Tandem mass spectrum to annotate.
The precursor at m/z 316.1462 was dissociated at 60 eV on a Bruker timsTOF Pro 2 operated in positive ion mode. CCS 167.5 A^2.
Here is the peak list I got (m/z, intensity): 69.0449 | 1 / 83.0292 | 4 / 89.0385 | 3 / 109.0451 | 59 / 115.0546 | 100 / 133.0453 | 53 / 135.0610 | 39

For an [M+H]+ ion, the uncharged species has mass 316.1462 - 1.0073 = 315.1389 Da.
Tolerance 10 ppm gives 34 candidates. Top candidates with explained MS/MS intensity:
C10H18FN9S -0.2 ppm, 100%
C17H18FN3O2 +2.0 ppm, 100%
C12H16F3N7 -9.5 ppm, 100%
C15H17F4N3 +9.7 ppm, 100%
Coverage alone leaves C17H18FN3O2 and C12H16F3N7 tied. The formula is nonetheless C17H18FN3O2 (+2.0 ppm, RDBE 10).
Product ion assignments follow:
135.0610 C9H8F+, loss of C8H11N3O2
133.0453 C9H6F+, loss of C8H13N3O2
115.0546 C9H7+, loss of C8H12FN3O2
109.0451 C7H6F+, loss of C10H13N3O2; fluorobenzyl
These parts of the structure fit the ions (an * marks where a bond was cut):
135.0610 *C1(c2ccccc2F)CC1
133.0453 *C1(c2ccccc2F)CC1
115.0546 *c1ccccc1C1(*)CC1
Top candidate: 1-(2-fluorophenyl)-N-[(1S,2R,3R)-3-hydroxy-2-(1H-pyrazol-1-yl)cyclobutyl]cyclopropane-1-carboxamide, C17H18FN3O2, SMILES O=C(NC1CC(O)C1n1cccn1)C1(c2ccccc2F)CC1
